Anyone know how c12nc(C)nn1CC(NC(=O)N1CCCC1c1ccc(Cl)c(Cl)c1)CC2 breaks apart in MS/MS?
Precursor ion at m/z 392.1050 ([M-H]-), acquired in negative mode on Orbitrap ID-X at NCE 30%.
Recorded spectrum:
-----
41.998/50
134.072/12
144.961/64
177.078/100
214.019/25
392.105/13
-----
